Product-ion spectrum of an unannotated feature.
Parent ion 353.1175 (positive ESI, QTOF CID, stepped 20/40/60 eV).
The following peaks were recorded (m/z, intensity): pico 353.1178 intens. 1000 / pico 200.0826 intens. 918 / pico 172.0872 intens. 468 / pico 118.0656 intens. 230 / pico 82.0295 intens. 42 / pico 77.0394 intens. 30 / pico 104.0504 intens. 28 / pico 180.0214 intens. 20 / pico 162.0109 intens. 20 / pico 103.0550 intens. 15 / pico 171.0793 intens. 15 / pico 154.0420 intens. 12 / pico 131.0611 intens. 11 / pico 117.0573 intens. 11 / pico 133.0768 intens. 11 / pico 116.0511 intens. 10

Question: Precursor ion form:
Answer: [M+H]+
Question: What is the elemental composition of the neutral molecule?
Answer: C19H17ClN4O
Question: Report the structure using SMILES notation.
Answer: Cn1c(CC(=O)N2CCc3ccc(Cl)cc32)nnc1-c1ccccc1
